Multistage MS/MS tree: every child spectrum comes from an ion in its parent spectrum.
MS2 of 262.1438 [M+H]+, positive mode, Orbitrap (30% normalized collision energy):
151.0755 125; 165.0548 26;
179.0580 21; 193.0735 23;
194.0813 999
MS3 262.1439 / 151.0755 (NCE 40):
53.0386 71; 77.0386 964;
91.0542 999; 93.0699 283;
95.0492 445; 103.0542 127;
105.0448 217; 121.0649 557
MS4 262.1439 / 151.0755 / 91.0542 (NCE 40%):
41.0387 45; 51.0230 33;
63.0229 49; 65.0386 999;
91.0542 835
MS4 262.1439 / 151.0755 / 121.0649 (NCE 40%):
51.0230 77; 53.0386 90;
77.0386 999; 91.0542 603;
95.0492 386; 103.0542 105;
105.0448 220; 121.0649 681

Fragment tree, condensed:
C15H20NO3+, minus C6H9NO gives C9H11O2+, minus C2H4O2 gives C7H7+
C15H20NO3+, minus C6H9NO gives C9H11O2+, minus CH2O gives C8H9O+
Q: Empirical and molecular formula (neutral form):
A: C15H19NO3
Q: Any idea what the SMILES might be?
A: c1(OCC=C(C)C)cc2c(c(OC)c1C)CNC2=O
Q: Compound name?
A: Zinnimidine
